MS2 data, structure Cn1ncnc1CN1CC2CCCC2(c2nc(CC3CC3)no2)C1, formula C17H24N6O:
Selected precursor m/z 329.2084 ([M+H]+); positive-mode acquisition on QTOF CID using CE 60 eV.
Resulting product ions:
192.1137:0.66 (C10H14N3O+), 138.0920:0.19, 122.0968:1.00 (C8H12N+), 110.0966:0.57 (C7H12N+), 109.0765:0.11 (C6H9N2+), 98.0720:0.11 (C4H8N3+), 95.0853:0.36 (C7H11+), 94.0657:0.24, 93.0700:0.31 (C7H9+), 91.0539:0.11 (C7H7+), 82.0650:0.59, 81.0697:0.31 (C6H9+), 80.0493:0.11, 79.0541:0.27 (C6H7+), 77.0385:0.18, 67.0539:0.12 (C5H7+)
CCS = 177.8
